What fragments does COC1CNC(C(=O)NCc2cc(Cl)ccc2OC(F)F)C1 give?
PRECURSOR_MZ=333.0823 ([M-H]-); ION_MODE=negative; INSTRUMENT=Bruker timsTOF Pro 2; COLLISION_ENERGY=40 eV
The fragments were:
111.0562 100 C5H7N2O-
143.0808 28 C6H11N2O2-
143.0848 6
283.0821 4
